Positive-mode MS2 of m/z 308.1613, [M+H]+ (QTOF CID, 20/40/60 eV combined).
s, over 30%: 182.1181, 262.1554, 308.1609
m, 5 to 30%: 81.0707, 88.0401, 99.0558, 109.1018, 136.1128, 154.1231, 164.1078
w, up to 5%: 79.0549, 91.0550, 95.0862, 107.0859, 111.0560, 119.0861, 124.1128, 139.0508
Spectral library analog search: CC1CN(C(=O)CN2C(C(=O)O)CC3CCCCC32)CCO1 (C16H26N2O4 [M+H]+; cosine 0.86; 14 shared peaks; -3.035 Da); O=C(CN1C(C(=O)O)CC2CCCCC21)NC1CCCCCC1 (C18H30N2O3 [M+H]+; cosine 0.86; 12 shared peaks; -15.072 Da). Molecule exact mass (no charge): 307.1532. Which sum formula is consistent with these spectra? C15H21N3O4. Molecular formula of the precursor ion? C15H22N3O4+. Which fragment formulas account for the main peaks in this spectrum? 262.1554 C14H20N3O2+, 182.1181 C10H16NO2+, 164.1078 C10H14NO+. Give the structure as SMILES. Cc1cc(NC(=O)CN2C(C(=O)O)CC3CCCCC32)no1.
